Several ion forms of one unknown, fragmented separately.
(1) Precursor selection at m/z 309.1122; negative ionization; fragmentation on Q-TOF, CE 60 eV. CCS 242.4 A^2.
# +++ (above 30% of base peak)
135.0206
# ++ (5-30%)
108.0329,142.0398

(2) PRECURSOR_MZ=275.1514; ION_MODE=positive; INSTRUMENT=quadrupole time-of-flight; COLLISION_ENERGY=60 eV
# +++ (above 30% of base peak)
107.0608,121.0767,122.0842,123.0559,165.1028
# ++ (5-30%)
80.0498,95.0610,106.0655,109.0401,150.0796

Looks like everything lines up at 274.1428 from 309.1122 as [M+Cl]-; 274.1441 from 275.1514 as [M+H]+ neutral.
- Elemental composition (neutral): C14H18N4O2
- Identify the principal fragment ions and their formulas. from the [M+H]+ precursor, 165.1028 C9H13N2O+; 123.0559 C6H7N2O+; 122.0842 C7H10N2+; 121.0767 C7H9N2+; 95.0610 C5H7N2+
- Assigned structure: Cn1cc(C(=O)Nc2ccncc2O)c(C(C)(C)C)n1
